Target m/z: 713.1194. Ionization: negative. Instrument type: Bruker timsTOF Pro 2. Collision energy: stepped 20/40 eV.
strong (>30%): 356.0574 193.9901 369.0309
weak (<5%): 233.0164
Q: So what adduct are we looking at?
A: [2M-H]-
Q: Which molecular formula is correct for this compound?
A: C16H14F3NO3S
